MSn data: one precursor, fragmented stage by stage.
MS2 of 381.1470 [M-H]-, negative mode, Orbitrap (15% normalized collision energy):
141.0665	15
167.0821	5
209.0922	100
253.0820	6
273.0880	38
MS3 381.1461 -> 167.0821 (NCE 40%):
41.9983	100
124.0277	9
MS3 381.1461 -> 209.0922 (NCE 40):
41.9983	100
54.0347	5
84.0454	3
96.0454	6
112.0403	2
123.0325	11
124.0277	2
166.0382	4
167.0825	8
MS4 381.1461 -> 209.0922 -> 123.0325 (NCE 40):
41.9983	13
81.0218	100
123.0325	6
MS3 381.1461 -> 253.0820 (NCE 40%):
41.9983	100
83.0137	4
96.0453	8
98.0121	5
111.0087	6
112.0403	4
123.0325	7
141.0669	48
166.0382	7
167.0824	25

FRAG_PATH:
C18H22FN2O6- -(C10H11FO4)-> C8H11N2O2-
C18H22FN2O6- -(C8H9FO3)-> C10H13N2O3- -(C4H8NO)-> C6H5NO2-
C18H22FN2O6- -(C7H9FO)-> C11H13N2O5-
Question: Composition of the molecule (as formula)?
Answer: C18H23FN2O6
Question: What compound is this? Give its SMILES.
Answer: CC(C)C(NC(=O)OCc1ccccc1)C(=O)NC(CC(=O)O)C(=O)CF
